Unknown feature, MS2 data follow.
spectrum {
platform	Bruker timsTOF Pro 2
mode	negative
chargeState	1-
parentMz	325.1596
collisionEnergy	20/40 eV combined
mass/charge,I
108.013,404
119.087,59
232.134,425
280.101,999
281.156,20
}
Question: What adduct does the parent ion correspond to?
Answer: [M-H]-
Question: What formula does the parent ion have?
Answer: C16H25N2O3S-
Question: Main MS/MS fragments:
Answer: 280.101 C14H18NO3S-; 119.087 C9H11-; 108.013 C2H6NO2S-
Question: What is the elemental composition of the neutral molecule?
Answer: C16H26N2O3S
Question: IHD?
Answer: 5
Question: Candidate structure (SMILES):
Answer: Cc1cc(C)cc(CC(C)NC(=O)CCS(=O)(=O)N(C)C)c1
